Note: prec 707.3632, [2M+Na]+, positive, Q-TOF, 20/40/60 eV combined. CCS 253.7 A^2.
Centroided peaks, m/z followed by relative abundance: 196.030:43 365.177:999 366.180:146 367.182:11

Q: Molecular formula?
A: C16H24F2N4O2
Q: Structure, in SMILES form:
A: O=C(Nc1ccn(CC(F)F)n1)N1CCCC(C2CCOCC2)C1
